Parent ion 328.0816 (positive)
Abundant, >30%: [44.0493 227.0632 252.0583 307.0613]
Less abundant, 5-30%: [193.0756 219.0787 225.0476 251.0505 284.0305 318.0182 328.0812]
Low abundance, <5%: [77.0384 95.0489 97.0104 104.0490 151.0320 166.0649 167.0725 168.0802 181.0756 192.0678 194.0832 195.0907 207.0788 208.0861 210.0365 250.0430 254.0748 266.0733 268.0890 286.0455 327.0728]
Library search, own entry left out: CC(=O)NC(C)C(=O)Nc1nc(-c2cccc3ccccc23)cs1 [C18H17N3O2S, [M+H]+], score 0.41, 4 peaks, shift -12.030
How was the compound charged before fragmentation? [M]+
Write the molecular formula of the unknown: C16H16N4S2
2D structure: CN1CCc2c(sc3nc(=S)[nH]c(Nc4ccccc4)c23)C1
What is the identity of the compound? 4-anilino-7-methyl-5,6,7,8-tetrahydropyrido[4',3':4,5]thieno[2,3-d]pyrimidine-2(1H)-thione
Instrument: Orbitrap ID-X, MSn scans merged into one pseudo-MS2
Collision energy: merged NCE 15/20/40/60
